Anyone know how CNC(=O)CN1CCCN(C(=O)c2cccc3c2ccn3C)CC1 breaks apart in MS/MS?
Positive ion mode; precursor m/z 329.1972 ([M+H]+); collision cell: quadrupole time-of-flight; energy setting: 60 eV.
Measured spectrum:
130.066(999)
103.055(286)
158.061(169)
77.039(109)
128.050(89)
